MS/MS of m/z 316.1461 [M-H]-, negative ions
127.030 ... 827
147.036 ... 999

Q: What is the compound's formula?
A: C17H20FN3O2
Q: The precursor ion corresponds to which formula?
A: C17H19FN3O2-
Q: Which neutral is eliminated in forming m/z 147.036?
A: C9H15NO2
Q: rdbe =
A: 9
Q: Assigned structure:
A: CC1(C)CC(NC(=O)c2cc3nccnc3cc2F)C(C)(C)O1
Q: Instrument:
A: Bruker timsTOF Pro 2
Q: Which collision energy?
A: 40 eV
Q: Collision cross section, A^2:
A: 178.5
